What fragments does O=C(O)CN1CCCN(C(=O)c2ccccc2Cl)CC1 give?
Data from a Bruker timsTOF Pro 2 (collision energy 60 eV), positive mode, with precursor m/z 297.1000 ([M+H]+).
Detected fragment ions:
s (over 30%): 111.000 [C6H4Cl+], 138.997. m (5 to 30%): 74.017 [C6H2+], 75.024 [C6H3+].
Collision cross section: 164.1
